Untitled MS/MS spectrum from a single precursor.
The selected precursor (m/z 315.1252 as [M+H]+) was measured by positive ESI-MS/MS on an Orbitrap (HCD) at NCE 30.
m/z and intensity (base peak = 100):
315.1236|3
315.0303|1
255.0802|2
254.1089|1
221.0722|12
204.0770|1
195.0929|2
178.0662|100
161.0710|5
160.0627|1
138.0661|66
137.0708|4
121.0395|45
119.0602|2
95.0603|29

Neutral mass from [M+H]+: 315.1252 - 1.0073 = 314.1179 Da.
Taking C16H15FN4O2 from the 23 candidates at 5 ppm (+0.1 ppm error, RDBE 11).
Product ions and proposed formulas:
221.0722 C11H10FN2O2+, loss of C5H6N2
178.0662 C10H9FNO+, loss of C6H7N3O
161.0710 C9H9N2O+, loss of C7H7FN2O
138.0661 C6H8N3O+, loss of C10H8FNO
121.0395 C6H5N2O+, loss of C10H11FN2O
95.0603 C5H7N2+, loss of C11H9FN2O2
Parts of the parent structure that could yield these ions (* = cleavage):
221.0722 *C(=O)NC1CC(=O)N(c2ccc(F)cc2)C1
178.0662 *C1CC(=O)N(c2ccc(F)cc2)C1
138.0661 *NC(=O)Nc1ccccn1
121.0395 *C(=O)Nc1ccccn1
Result: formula C16H15FN4O2, SMILES c1cc(F)ccc1N1CC(NC(=O)Nc2ccccn2)CC1=O
